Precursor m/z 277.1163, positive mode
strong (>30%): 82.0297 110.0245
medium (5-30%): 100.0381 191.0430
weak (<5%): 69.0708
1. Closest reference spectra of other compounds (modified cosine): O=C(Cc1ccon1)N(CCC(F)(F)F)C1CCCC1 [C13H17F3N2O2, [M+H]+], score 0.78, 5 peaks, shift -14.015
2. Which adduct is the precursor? [M+H]+
3. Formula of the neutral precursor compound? C12H15F3N2O2
4. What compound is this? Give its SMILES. C(N(C(=O)Cc1ccon1)C(C)C1CC1)C(F)(F)F
5. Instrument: Bruker timsTOF Pro 2
6. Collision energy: 40 eV
7. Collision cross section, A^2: 157.8
